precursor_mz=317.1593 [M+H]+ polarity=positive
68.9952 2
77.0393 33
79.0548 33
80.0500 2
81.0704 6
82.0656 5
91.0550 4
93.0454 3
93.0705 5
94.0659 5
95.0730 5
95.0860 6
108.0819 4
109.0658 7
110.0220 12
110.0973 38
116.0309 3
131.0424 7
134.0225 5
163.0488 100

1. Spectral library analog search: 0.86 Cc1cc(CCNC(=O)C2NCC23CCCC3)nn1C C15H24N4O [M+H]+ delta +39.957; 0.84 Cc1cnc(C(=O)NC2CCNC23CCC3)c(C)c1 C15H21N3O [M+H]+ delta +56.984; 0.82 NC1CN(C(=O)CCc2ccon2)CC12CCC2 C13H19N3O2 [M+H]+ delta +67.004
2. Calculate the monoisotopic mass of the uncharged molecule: 316.1511
3. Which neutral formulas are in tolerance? C16H23ClF2N2 (+0.8 ppm), C9H25FN6OS2 (+1.6 ppm), C14H19F3N4O (+2.9 ppm), C16H25FO3S (+3.7 ppm); 37 CHNOPSFCl formulas within 10 ppm
4. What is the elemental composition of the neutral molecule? C14H19F3N4O
5. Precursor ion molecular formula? C14H20F3N4O+
6. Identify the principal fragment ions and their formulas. 163.0488 C6H6F3N2+; 110.0973 C7H12N+; 109.0658 C7H9O+; 95.0860 C7H11+; 81.0704 C6H9+
7. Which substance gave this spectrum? N-{[1-methyl-3-(trifluoromethyl)-1H-pyrazol-5-yl]methyl}-2-azaspiro[3.4]octane-1-carboxamide
8. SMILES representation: Cn1nc(C(F)(F)F)cc1CNC(=O)C1NCC12CCCC2
9. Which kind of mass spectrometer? Bruker timsTOF Pro 2
10. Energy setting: 60 eV
11. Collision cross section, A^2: 175.6
